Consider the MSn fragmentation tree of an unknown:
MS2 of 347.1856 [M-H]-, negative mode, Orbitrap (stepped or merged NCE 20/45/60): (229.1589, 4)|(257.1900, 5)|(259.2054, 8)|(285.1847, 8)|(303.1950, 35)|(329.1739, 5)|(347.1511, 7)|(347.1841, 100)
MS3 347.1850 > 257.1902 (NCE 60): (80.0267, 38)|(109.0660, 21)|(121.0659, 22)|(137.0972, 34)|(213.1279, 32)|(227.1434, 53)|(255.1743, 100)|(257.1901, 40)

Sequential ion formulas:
C20H27O5- -(C2H2O4)-> C18H25O-
1. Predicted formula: C20H28O5
2. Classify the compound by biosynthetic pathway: Terpenoids / Diterpenoids / Gibberellins
3. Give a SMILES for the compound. C=C1CC23CC1CCC2C1(C)CCC(O)C(C)(C(=O)O)C1C3C(=O)O
4. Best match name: Gibberellin A14
5. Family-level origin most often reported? Poaceae
